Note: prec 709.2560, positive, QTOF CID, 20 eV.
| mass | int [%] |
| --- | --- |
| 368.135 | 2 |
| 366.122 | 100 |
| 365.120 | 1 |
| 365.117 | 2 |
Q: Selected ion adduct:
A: [2M+Na]+
Q: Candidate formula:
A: C18H18FN3O3
